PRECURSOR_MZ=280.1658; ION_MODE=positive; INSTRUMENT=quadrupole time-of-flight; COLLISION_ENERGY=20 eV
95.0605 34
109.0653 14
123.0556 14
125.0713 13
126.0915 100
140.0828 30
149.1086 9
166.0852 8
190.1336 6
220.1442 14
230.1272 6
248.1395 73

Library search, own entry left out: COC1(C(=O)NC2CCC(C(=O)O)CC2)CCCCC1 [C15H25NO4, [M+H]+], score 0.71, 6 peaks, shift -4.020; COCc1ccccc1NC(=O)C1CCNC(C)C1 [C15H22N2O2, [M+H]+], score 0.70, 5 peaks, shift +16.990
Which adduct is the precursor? [M+H]+
State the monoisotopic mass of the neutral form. 279.1583
Possible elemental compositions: C14H21N3O3 (+0.8 ppm), C12H26NO4P (-5.1 ppm), C13H26ClNO3 (-5.7 ppm), C14H21F4N (-8.9 ppm); 11 CHNOPSFCl formulas within 10 ppm
Elemental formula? C14H21N3O3
Precursor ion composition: C14H22N3O3+
Loss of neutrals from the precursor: CH4O (methanol) to 248.1395
Which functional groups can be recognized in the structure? amide; methoxy; pyrazole
Annotation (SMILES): COC(C(=O)NC1CCOC1C1CC1)c1cnn(C)c1
